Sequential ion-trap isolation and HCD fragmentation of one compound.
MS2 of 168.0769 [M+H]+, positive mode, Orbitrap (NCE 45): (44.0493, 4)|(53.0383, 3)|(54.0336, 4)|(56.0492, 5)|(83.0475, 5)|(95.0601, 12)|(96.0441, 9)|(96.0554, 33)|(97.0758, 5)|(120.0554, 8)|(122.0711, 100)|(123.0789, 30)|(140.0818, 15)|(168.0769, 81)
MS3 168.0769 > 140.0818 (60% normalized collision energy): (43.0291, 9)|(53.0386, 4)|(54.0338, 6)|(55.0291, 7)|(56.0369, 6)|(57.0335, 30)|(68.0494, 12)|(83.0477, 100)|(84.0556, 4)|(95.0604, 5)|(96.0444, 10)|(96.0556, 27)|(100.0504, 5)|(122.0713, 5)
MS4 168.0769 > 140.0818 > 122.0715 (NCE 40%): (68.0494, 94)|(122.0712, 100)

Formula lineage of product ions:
C7H10N3O2+ -(CO)-> C6H10N3O+ -(H2O)-> C6H8N3+
Q: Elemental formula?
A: C7H9N3O2
Q: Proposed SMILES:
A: O=C(O)C1CCCc2ncnn21
